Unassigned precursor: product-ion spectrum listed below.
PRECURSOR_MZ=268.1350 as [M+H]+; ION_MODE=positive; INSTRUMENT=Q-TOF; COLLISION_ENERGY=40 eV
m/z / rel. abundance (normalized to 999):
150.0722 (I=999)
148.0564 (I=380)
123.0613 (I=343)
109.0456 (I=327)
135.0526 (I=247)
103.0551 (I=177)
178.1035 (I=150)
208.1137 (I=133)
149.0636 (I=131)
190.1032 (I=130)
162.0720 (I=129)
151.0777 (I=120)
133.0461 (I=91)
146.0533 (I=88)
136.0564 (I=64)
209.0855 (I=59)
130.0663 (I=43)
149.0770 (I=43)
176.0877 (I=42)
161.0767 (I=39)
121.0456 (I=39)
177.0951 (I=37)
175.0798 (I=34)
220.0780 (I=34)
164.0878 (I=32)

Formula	C14H18FNO3
Smiles	CC1CN(CCC(=O)O)CC(c2ccc(F)cc2)O1
